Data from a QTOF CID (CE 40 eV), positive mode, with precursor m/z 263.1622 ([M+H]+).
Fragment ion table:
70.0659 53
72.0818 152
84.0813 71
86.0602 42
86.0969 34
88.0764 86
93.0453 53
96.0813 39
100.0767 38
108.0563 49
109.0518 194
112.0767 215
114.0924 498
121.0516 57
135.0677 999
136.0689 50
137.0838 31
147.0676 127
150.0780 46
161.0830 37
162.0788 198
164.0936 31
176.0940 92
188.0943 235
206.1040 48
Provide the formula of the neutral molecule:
C12H18N6O
Any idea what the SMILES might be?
Cc1cc(NCC2CN(C)CCO2)n2ncnc2n1
Name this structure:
5-methyl-N-[(4-methylmorpholin-2-yl)methyl]-[1,2,4]triazolo[1,5-a]pyrimidin-7-amine
